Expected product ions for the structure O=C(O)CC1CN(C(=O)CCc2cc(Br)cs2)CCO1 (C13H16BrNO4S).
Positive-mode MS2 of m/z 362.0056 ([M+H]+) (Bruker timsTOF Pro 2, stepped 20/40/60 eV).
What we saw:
84.003 / 2; 85.028 / 2; 86.061 / 19; 96.004 / 2; 110.061 / 4;
128.071 / 100; 146.081 / 35; 174.921 / 87; 176.924 / 4; 301.986 / 2;
362.009 / 9
Ion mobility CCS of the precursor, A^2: 172.3
